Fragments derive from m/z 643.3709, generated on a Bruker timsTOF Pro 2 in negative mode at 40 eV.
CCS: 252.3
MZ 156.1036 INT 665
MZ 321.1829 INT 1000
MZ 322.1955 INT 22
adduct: [2M-H]-
neutral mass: 322.1893
formula: C17H26N2O4
fragments: 321.1829 C17H25N2O4-, 156.1036 C8H14NO2-
smiles: Cc1noc(C)c1C(C)CC(=O)N1CCCCC1CCC(=O)O
